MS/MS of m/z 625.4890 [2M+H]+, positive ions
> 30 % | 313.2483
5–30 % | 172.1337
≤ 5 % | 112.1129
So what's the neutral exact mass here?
312.2413
Neutral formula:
C17H32N2O3
Major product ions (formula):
313.2483 C17H33N2O3+; 172.1337 C9H18NO2+; 112.1129 C7H14N+
Compound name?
2-(2,6-dimethylpiperidin-1-yl)-2-oxoethyl (3S)-3-(aminomethyl)-5-methylhexanoate
Elucidated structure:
C1CCC(C)N(C(=O)COC(=O)CC(CN)CC(C)C)C1C
MS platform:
Bruker timsTOF Pro 2
CE:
20 eV
Collision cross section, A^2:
256.2
